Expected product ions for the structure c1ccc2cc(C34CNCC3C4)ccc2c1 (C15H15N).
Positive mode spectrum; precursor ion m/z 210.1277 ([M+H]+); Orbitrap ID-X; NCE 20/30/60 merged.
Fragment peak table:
30-100%: 169.0888; 168.0809; 210.1280
5-30%: 178.0780; 141.0699; 193.1014; 82.0651; 165.0701
0-5%: 152.0621; 128.0620; 154.0652; 115.0542
